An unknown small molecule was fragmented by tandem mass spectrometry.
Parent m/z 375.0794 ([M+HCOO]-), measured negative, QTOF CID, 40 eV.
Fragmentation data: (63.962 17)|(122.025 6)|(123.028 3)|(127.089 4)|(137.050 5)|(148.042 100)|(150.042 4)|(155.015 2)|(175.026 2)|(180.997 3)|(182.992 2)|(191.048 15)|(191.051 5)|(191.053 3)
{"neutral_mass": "330.0805", "formula": "C14H19ClN2O3S", "rdbe": "6", "name": "1-[2-(3-chlorophenyl)ethyl]-3-[(1,1-dioxo-1lambda6-thiolan-3-yl)methyl]urea", "smiles": "C1C(CNC(=O)NCCc2cccc(Cl)c2)CCS1(=O)=O"}
